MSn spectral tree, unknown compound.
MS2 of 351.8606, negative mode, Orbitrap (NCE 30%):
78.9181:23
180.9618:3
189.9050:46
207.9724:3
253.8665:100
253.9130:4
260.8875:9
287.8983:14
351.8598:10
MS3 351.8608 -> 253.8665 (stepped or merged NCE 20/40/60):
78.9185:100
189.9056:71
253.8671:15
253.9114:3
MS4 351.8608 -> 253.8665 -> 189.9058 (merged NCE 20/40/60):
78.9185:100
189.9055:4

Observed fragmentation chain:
C8H4BrClN3O2S2- -(C3H2N2S)-> C5H2BrClNO2S- -(O2S)-> C5H2BrClN-
Adduct	[M-H]-
Formula	C8H5BrClN3O2S2
Smiles	O=S(=O)(Nc1nccs1)c1cnc(Cl)c(Br)c1
